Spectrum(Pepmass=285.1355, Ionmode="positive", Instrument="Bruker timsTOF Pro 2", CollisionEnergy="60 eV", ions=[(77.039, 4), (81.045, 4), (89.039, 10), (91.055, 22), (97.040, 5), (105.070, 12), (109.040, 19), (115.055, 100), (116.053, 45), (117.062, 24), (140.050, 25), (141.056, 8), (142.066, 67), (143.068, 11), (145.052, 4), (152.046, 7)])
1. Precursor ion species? [M+H]+
2. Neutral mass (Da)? 284.1273
3. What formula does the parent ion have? C15H17N4O2+
4. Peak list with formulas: 152.046 C6H6N3O2+; 142.066 C10H8N+; 140.050 C10H6N+; 115.055 C9H7+; 109.040 C5H5N2O+; 105.070 C8H9+; 91.055 C7H7+; 89.039 C7H5+
5. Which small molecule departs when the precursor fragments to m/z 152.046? C9H11N
6. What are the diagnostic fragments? 91.055 = benzyl/tropylium, 77.039 = phenyl
7. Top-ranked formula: C15H16N4O2
8. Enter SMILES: Cn1ccnc(NC(=O)N2CCc3ccccc3C2)c1=O
